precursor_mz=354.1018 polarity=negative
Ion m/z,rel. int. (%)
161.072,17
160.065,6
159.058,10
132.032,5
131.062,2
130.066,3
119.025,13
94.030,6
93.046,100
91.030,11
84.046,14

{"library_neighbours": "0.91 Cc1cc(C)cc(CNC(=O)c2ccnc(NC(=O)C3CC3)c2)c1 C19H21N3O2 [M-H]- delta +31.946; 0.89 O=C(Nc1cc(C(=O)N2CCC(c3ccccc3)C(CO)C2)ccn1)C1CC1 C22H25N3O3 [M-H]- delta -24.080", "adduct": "[M-H]-", "formula": "C19H18ClN3O2", "fragments": "161.072 C9H9N2O-, 119.025 C6H3N2O-, 93.046 C5H5N2-, 91.030 C5H3N2-, 84.046 C4H6NO-", "rdbe": "12", "smiles": "O=C(Nc1cc(C(=O)N2CCc3c(Cl)cccc3C2)ccn1)C1CC1", "name": "N-[4-(5-chloro-1,2,3,4-tetrahydroisoquinoline-2-carbonyl)pyridin-2-yl]cyclopropanecarboxamide", "instrument": "Bruker timsTOF Pro 2", "collision_energy": "60 eV", "ccs": "186.4"}
